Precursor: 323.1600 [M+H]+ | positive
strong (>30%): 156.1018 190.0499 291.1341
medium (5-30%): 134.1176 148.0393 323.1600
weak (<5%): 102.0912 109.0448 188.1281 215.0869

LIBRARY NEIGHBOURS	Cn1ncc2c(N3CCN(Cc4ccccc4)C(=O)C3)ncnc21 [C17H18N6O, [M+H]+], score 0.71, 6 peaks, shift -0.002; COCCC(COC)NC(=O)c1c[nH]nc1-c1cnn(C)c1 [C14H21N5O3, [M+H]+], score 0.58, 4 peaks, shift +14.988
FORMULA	C16H22N2O5
SMILES	COCCN(CCOC)C(=O)CCn1c(=O)oc2ccccc21
INSTRUMENT	Orbitrap ID-X
COLLISION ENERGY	NCE 20
